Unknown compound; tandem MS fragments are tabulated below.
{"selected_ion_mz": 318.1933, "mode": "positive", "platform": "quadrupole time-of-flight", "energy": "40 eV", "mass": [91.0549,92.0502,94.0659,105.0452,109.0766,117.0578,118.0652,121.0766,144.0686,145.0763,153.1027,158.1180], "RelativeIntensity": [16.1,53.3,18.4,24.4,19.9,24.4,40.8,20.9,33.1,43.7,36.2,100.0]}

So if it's [M+H]+, the molecule itself is 318.1933 - 1.0073 = 317.1860 Da.
10 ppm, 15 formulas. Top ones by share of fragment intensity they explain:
C13H24FN5O3 -0.9 ppm, 75%
C14H28N3O3P -2.5 ppm, 69%
C16H23N5O2 +2.7 ppm, 100%
C13H27N5O2S -8.0 ppm, 61%
C11H21F2N9 -8.7 ppm, 58%
Best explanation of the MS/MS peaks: C16H23N5O2 (+2.7 ppm, RDBE 8).
Fragment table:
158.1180 C8H16NO2+, loss of C8H8N4
94.0659 C6H8N+, loss of C10H16N4O2
92.0502 C6H6N+, loss of C10H18N4O2
Possible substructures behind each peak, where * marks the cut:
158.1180 *CN1CC(OC)CC1COC
94.0659 *Cc1cccnc1
92.0502 *Cc1cccnc1
Conclusion: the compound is COCC1CC(OC)CN1Cc1cn(Cc2cccnc2)nn1, formula C16H23N5O2.
